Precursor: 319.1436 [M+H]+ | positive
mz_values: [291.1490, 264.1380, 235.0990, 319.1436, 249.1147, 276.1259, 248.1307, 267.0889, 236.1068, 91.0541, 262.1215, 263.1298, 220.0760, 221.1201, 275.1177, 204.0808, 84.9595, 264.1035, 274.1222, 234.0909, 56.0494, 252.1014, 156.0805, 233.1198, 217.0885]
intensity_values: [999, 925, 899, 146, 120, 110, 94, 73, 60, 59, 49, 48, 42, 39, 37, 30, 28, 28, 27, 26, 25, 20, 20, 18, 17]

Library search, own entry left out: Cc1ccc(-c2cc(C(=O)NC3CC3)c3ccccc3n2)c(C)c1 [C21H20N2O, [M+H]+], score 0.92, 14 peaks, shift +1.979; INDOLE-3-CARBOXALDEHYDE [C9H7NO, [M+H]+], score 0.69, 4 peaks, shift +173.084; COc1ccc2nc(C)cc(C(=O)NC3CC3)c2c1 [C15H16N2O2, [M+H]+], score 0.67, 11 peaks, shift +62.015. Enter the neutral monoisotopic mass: 318.1368. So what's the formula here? C20H18N2O2. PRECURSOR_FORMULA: C20H19N2O2+. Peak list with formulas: 291.1490 C19H19N2O+; 276.1259 C18H16N2O+; 275.1177 C18H15N2O+; 248.1307 C17H16N2+; 236.1068 C16H14NO+; 235.0990 C16H13NO+; 220.0760 C15H10NO+; 91.0541 C7H7+. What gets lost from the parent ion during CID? CO (carbon monoxide) to 291.1490. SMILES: COc1cccc(-c2cc(C(=O)NC3CC3)c3ccccc3n2)c1. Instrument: Orbitrap ID-X. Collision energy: 45% (normalized).
